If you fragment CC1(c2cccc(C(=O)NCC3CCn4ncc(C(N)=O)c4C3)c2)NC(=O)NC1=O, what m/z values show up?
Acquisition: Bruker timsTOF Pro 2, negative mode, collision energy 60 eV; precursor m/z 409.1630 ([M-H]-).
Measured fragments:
large (30-100%) | 176.0827 [C9H10N3O-] 133.0767 [C8H9N2-] 174.0429 146.0618 [C9H8NO-]
medium (5-30%) | 120.0464 [C7H6NO-] 173.0379 158.0717 [C9H8N3-] 322.1324 [C17H16N5O2-] 351.1404
small (0-5%) | 142.0676 [C10H8N-] 173.0353 [C9H5N2O2-] 131.0358
CCS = 193.5
